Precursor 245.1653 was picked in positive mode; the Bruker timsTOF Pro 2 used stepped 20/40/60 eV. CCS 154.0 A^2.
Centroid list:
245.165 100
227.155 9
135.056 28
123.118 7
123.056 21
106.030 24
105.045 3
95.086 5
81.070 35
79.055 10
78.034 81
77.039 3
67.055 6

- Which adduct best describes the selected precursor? [M+H]+
- Neutral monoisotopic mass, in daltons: 244.1576
- Possible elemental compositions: C15H20N2O (+1.9 ppm), C10H20F4N2 (+7.2 ppm), C8H17FN8 (+8.2 ppm); 6 CHNOPSFCl formulas within 10 ppm
- What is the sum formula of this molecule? C15H20N2O
- Give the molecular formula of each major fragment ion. 135.056 C7H7N2O+; 123.056 C6H7N2O+; 106.030 C6H4NO+; 81.070 C6H9+; 78.034 C5H4N+
- Structure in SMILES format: O=C(c1ccccn1)N1CCCC2CCCCC21
